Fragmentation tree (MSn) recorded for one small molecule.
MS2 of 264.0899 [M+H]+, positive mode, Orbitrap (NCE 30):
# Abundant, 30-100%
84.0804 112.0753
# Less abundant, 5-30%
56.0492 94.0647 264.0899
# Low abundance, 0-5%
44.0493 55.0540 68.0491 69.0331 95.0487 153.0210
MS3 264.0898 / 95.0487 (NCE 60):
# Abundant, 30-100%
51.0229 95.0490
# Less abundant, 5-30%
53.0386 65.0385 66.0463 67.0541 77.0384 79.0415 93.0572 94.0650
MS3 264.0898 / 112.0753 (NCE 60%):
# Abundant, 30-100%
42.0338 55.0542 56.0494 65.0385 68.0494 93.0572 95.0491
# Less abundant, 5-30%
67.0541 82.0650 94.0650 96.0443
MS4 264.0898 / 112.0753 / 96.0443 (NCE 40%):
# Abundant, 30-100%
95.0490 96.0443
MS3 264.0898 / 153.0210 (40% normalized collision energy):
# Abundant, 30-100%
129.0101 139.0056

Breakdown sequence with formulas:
C13H15ClN3O+, minus C6H9NO gives C7H6ClN2+
formula: C13H14ClN3O
smiles: Clc1ccc(-c2noc(C3CCNCC3)n2)cc1
